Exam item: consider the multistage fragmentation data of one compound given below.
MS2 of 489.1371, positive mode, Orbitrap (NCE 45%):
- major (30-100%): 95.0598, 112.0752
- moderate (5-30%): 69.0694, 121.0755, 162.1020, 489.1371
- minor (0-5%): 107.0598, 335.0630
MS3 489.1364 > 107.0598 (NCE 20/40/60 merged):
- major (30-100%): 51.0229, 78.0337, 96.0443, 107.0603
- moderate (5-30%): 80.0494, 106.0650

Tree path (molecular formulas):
C21H25N6O4S2+ -(C15H18N4O4S2)-> C6H7N2+
adduct: [M+H]+
formula: C21H24N6O4S2
smiles: O=C(c1nnc(-c2csc(S(=O)(=O)N3CCN(c4ccccn4)CC3)c2)o1)N1CCCCC1
name: 1-({4-[5-(PIPERIDINE-1-CARBONYL)-1,3,4-OXADIAZOL-2-YL]THIOPHEN-2-YL}SULFONYL)-4-(PYRIDIN-2-YL)PIPERAZINE
